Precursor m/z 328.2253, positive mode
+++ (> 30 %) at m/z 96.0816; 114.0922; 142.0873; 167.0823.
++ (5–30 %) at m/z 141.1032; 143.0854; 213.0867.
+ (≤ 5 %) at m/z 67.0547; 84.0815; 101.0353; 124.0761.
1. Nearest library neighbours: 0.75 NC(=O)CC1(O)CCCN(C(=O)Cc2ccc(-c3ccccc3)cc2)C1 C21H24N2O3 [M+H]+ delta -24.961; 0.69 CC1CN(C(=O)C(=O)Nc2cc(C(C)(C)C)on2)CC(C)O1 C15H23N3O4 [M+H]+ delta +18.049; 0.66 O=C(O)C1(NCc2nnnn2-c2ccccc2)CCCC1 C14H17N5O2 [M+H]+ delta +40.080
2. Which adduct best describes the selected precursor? [M+H]+
3. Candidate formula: C16H29N3O4
4. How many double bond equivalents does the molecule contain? 4
5. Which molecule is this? tert-butyl 1-({2-oxo-2-[(propylcarbamoyl)amino]ethyl}amino)cyclopentane-1-carboxylate
6. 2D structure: CCCNC(=O)NC(=O)CNC1(C(=O)OC(C)(C)C)CCCC1
7. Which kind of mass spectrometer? Bruker timsTOF Pro 2
8. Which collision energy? 40 eV
9. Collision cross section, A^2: 186.5
